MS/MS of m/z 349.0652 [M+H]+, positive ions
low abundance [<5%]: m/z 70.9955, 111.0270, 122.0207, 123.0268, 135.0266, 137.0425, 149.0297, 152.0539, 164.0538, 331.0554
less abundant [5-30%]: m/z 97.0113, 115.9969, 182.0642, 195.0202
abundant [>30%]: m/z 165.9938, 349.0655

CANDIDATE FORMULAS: C14H15F3N2OS2 (+0.4 ppm), C9H10F6N6S (-3.6 ppm), C9H13F4N4O4P (-9.0 ppm); 131 CHNOPSFCl formulas within 10 ppm
FORMULA: C14H15F3N2OS2
SMILES: OCC1CN(Cc2cnc(C(F)(F)F)s2)CC1c1ccsc1
INSTRUMENT: Bruker timsTOF Pro 2
COLLISION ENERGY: stepped 20/40/60 eV
CCS: 177.7
